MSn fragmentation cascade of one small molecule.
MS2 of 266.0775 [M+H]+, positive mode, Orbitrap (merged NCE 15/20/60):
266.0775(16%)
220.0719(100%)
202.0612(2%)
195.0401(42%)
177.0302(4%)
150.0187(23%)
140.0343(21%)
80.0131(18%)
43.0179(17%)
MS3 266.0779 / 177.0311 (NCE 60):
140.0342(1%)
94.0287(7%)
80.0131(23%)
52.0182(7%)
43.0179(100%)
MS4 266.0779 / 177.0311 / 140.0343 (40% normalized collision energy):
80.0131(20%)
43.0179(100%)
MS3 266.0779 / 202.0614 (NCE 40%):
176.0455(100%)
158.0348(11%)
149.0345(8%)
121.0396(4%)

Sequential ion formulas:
C11H12N3O5+, minus CH4O3 gives C10H8N3O2+
1. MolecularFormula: C11H11N3O5
2. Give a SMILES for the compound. Cc1oc2nc[nH]c(=O)c2c1C(=O)NC(C)C(=O)O
